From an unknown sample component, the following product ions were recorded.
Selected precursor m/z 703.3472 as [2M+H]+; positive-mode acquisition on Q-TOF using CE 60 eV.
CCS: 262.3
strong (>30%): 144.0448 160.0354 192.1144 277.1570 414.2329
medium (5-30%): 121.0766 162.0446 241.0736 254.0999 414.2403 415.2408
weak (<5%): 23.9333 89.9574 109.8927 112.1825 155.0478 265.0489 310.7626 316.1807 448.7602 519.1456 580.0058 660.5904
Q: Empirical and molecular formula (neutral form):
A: C19H21N5O2
Q: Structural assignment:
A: CN1C(=O)CC(CNC(=O)c2cc3ccccn3c2)C1c1cnn(C)c1
